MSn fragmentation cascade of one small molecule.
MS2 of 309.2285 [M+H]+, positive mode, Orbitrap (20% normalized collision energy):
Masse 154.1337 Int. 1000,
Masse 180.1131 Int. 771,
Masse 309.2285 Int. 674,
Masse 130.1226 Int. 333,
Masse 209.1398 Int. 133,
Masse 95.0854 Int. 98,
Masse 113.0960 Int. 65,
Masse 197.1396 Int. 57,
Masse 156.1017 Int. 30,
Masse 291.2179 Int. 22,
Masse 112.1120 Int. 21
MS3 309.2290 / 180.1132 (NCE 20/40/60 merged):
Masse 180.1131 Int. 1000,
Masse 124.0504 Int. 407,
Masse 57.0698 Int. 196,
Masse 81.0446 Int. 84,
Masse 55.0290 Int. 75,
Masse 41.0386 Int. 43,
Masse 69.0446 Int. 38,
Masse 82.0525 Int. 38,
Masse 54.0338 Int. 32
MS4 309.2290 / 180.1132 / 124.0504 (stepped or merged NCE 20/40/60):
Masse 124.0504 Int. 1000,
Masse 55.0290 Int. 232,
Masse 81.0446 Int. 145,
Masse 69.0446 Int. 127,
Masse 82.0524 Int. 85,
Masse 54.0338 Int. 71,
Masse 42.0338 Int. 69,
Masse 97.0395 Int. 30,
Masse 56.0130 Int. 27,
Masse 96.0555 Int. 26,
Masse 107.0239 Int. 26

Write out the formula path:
C16H29N4O2+, minus C7H15NO gives C9H14N3O+, minus C4H8 gives C5H6N3O+
Molecular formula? C16H28N4O2. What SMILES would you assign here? CCCCn1ncc(NC(=O)NCC2CCOC(C)C2)c1C.
